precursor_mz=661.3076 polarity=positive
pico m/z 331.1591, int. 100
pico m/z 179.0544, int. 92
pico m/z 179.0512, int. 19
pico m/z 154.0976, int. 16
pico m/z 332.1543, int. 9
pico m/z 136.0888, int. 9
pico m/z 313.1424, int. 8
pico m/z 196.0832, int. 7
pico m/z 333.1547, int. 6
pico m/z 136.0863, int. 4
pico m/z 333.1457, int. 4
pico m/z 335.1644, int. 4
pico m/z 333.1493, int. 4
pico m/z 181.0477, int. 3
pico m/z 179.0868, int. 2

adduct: [2M+H]+
neutral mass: 330.1514
formula: C17H22N4OS
fragments: 331.1591 C17H23N4OS+; 179.0512 C10H11OS+; 136.0863 C7H10N3+
rdbe: 9
smiles: Cc1nnc2n1CC(NC(=O)c1cc3c(s1)CCC(C)C3)CC2
instrument: Bruker timsTOF Pro 2
collision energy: 60 eV
ccs: 274.5
